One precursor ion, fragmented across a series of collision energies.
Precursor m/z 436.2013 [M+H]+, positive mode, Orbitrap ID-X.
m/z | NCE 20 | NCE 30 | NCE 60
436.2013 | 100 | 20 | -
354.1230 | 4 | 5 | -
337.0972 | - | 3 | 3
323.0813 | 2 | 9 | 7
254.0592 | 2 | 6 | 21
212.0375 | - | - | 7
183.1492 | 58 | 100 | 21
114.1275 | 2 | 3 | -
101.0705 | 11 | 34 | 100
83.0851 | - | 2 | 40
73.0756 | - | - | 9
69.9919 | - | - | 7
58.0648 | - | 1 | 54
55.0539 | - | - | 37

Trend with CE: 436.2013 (C20H30N5O4S+) dominant early, 101.0705 (C4H9N2O+) dominant late.
formula: C20H29N5O4S
smiles: CN(CCNC(=O)c1nnc(-c2ccc(S(=O)(=O)N(C)C)cc2)o1)C1CCCCC1
name: N-{2-[CYCLOHEXYL(METHYL)AMINO]ETHYL}-5-[4-(DIMETHYLSULFAMOYL)PHENYL]-1,3,4-OXADIAZOLE-2-CARBOXAMIDE
